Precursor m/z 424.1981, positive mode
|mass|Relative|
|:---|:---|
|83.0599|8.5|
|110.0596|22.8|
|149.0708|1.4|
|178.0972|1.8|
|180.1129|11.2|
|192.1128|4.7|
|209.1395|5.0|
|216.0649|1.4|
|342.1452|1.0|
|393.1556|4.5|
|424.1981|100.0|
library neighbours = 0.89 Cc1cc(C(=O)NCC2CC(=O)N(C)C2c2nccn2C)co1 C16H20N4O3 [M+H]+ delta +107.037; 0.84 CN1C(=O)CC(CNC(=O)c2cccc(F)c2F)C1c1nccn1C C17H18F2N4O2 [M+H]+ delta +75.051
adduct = [M+H]+
formula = C22H25N5O4
fragments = 393.1556 C21H21N4O4+, 209.1395 C10H17N4O+, 192.1128 C10H14N3O+, 180.1129 C9H14N3O+, 110.0596 C6H8NO+, 83.0599 C4H7N2+
smiles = CN1C(=O)CC(CNC(=O)CCCN2C(=O)c3ccccc3C2=O)C1c1nccn1C
instrument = Orbitrap ID-X
collision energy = 20% (normalized)
